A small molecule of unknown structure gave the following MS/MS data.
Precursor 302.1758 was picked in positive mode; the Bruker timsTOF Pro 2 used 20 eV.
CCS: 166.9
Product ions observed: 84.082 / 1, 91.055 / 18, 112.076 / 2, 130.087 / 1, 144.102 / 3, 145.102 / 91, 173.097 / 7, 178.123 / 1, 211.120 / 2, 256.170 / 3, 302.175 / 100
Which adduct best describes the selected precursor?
[M+H]+
Formula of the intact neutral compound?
C18H23NO3
Assigned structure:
CC1(C(=O)O)CCN(C(=O)C2(Cc3ccccc3)CCC2)C1
